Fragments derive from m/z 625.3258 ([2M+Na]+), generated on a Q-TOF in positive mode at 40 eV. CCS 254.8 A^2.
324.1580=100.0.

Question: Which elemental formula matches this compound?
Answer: C18H23NO3
Question: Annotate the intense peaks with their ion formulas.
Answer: 324.1580 C18H23NNaO3+
Question: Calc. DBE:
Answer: 8
